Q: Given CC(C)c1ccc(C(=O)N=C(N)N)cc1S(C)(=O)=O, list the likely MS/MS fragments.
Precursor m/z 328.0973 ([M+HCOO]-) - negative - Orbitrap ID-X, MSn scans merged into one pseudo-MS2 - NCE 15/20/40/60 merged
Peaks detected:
41.014|9% / 41.998|70% / 44.998|6% / 63.962|5% / 78.986|16% / 240.069|35% / 282.091|100%
